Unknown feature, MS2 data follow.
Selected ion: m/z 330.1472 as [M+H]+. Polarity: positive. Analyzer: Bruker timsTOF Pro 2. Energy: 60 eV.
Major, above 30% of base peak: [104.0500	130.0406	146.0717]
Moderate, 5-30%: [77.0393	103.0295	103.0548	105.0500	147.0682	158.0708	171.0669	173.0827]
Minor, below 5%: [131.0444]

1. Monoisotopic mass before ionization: 329.1389
2. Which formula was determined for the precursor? C18H16N7+
3. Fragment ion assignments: 173.0827 C9H9N4+; 147.0682 C7H7N4+; 146.0717 C8H8N3+; 130.0406 C7H4N3+; 77.0393 C6H5+
4. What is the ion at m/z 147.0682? C7H7N4+
5. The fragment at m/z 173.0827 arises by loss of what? C9H7N3
6. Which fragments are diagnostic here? 77.0393 = phenyl
7. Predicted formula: C18H15N7
8. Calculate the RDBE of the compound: 15
9. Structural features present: aniline nitrogen, benzene ring, pyridine
10. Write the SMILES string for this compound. c1ccc(-c2nnc3n2CCN(c2ccc4nccnc4n2)C3)cc1
11. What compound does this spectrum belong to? 3-phenyl-7-{pyrido[2,3-b]pyrazin-6-yl}-5H,6H,7H,8H-[1,2,4]triazolo[4,3-a]pyrazine
